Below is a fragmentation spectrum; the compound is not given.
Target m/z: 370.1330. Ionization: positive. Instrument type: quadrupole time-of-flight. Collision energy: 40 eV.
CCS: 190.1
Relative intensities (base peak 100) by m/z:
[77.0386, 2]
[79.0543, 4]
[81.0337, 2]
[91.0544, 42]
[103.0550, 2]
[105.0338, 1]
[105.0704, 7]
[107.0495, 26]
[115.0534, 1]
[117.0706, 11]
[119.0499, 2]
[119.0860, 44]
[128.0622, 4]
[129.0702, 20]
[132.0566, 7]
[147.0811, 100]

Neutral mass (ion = [M+H]+): 370.1330 - 1.0073 = 369.1257 Da.
Mass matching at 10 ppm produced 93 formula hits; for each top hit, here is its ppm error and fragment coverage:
C18H19N5O2S -0.6 ppm, 100%
C19H25Cl2NO2 -1.4 ppm, 100%
C20H20ClN3O2 +3.6 ppm, 100%
Product-ion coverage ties C20H20ClN3O2 with C18H19N5O2S; formula assigned as C20H20ClN3O2 (+3.6 ppm, RDBE 12).
Breaking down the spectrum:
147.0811 C10H11O+, loss of C10H10ClN3O
129.0702 C10H9+, loss of C10H12ClN3O2
128.0622 C10H8+, loss of C10H13ClN3O2
119.0860 C9H11+, loss of C11H10ClN3O2
117.0706 C9H9+, loss of C11H12ClN3O2
107.0495 C7H7O+, loss of C13H14ClN3O; hydroxybenzyl
105.0704 C8H9+, loss of C12H12ClN3O2
91.0544 C7H7+, loss of C13H14ClN3O2; benzyl/tropylium
79.0543 C6H7+, loss of C14H14ClN3O2
Fragment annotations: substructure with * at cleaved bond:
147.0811 *Cc1ccc(OCC=C)cc1
91.0544 *Cc1ccc(*)cc1
79.0543 *c1ccc(*)cc1
The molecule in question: 7-chloro-2-{[methyl({[4-(prop-2-en-1-yloxy)phenyl]methyl})amino]methyl}-4H-pyrido[1,2-a]pyrimidin-4-one (C20H20ClN3O2), SMILES c1(CN(C)Cc2cc(=O)n3cc(Cl)ccc3n2)ccc(OCC=C)cc1.
